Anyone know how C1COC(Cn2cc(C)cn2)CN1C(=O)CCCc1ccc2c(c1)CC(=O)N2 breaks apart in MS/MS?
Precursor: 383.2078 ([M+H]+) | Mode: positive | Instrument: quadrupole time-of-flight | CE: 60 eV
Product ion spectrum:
strong (>30%): 146.061 [C9H8NO+] 156.082 [C11H10N+]
medium (5-30%): 91.055 [C7H7+] 95.061 [C5H7N2+] 96.070 [C5H8N2+] 100.077 [C5H10NO+] 117.059 [C8H7N+] 118.066 [C8H8N+] 121.077 [C7H9N2+] 127.055 [C10H7+] 128.063 [C10H8+] 129.070 [C10H9+] 132.081 [C9H10N+] 139.088 [C7H11N2O+] 146.097 [C10H12N+] 160.077 [C10H10NO+] 174.090 182.129 [C9H16N3O+] 202.088 [C12H12NO2+]
Ion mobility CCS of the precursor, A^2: 182.7
